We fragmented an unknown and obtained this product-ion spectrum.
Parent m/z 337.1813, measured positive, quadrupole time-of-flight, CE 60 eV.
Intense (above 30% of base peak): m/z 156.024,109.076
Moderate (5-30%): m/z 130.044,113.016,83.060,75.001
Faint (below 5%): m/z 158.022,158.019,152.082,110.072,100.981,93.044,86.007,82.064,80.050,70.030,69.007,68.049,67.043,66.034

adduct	[M+H]+
neutral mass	336.1732
precursor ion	C15H25N6OS+
fragments	156.024 C5H6N3OS+, 130.044 C4H8N3S+, 113.016 C4H5N2S+, 109.076 C6H9N2+, 83.060 C4H7N2+
formula	C15H24N6OS
rdbe	7
groups	urea, pyrazole
smiles	n1(C(C)(C)C)cc(C(C)NC(=O)Nc2nnc(CC)s2)c(C)n1
name	1-[1-(1-tert-butyl-3-methyl-1H-pyrazol-4-yl)ethyl]-3-(5-ethyl-1,3,4-thiadiazol-2-yl)urea
